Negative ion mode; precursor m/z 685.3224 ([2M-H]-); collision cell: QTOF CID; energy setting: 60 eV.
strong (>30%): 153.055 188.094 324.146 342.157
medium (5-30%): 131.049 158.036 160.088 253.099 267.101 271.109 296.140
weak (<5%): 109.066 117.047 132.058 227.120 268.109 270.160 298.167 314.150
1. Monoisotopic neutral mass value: 343.1644
2. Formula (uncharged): C17H21N5O3
3. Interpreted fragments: 342.157 C17H20N5O3-, 324.146 C17H18N5O2-, 188.094 C9H10N5-, 153.055 C8H9O3-, 131.049 C9H7O-, 109.066 C7H9O-
4. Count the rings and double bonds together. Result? 10
5. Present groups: carboxylic acid; amide; benzene ring
6. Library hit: (1r,4r)-4-{[3-(1-ethyl-1H-1,2,3,4-tetrazol-5-yl)phenyl]carbamoyl}cyclohexane-1-carboxylic acid
7. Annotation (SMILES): CCn1nnnc1-c1cccc(NC(=O)C2CCC(C(=O)O)CC2)c1
